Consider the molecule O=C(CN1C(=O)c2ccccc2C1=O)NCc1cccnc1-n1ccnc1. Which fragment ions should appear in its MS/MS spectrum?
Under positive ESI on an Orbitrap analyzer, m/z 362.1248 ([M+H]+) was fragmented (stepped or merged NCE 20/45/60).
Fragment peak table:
# mid-size peaks, 5 to 30%
80.0492 [C5H6N+], 157.0633 [C9H7N3+], 175.0980 [C9H11N4+]
# big peaks, over 30%
108.0442, 131.0602 [C8H7N2+], 158.0712 [C9H8N3+], 160.0392 [C9H6NO2+], 362.1244 [C19H16N5O3+]
